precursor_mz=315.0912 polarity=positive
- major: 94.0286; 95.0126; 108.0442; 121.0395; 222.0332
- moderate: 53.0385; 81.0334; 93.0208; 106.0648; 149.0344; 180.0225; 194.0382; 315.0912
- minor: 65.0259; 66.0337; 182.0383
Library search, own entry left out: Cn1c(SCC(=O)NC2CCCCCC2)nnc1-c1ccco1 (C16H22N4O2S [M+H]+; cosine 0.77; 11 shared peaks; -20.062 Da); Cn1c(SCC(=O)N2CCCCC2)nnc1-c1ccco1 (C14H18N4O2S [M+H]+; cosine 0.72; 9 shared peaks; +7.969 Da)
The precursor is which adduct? [M+H]+
Give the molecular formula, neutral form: C15H14N4O2S
Assign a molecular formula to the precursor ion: C15H15N4O2S+
Give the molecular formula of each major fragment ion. 222.0332 C9H8N3O2S+; 194.0382 C8H8N3OS+; 182.0383 C7H8N3OS+; 180.0225 C7H6N3OS+; 106.0648 C7H8N+
In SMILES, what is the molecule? C(=O)(CSc1nnc(-c2ccco2)n1C)Nc1ccccc1
Instrument: Orbitrap ID-X, MSn scans merged into one pseudo-MS2
Which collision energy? stepped or merged NCE 20/30/40/60
